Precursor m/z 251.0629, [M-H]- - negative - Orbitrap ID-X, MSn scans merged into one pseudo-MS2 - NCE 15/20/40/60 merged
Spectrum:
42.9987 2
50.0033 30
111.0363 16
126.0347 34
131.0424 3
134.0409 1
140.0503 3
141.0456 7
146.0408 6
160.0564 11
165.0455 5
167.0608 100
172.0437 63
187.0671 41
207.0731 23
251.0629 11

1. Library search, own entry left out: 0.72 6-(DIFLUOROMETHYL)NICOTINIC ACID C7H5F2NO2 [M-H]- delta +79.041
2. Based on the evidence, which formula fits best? C12H10F2N2O2
3. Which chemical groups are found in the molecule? carboxylic acid, benzene ring, pyrazole
4. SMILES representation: Cc1nn(-c2ccccc2)c(C(F)F)c1C(=O)O
